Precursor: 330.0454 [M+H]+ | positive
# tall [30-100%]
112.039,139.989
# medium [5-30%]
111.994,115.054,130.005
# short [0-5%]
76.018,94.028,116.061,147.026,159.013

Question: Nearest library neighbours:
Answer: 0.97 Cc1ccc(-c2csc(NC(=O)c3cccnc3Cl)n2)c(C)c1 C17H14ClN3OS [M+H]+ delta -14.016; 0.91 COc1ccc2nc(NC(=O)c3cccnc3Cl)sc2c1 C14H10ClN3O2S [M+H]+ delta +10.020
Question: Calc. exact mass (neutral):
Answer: 329.0390
Question: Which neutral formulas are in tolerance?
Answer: C8H15F4NO4S2 (+0.8 ppm), C16H12ClN3OS (-2.5 ppm), C8H14Cl2FN7S (-3.4 ppm), C7H11F4NO9 (+3.4 ppm); 48 CHNOPSFCl formulas within 5 ppm
Question: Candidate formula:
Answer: C16H12ClN3OS
Question: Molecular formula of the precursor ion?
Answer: C16H13ClN3OS+
Question: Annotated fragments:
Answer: 139.989 C6H3ClNO+, 111.994 C5H3ClN+
Question: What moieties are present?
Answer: amide; benzene ring; pyridine; thiazole; aryl chloride
Question: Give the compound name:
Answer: 2-chloro-N-(5-methyl-4-phenyl-1,3-thiazol-2-yl)pyridine-3-carboxamide
Question: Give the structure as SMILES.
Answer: Cc1sc(NC(=O)c2cccnc2Cl)nc1-c1ccccc1
Question: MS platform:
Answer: Orbitrap ID-X
Question: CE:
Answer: NCE 60%
